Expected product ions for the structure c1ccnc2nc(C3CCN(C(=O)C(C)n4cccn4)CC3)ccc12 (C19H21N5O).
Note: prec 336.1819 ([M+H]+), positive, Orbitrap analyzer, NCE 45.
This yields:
Intense, over 30%:
95.0600, 197.1071, 212.1181, 214.1337, 268.1445
Moderate, 5 to 30%:
131.0600, 132.0678, 135.0912, 169.0757, 171.0914, 183.0914, 195.0913, 240.1494, 336.1816
Faint, up to 5%:
226.1339
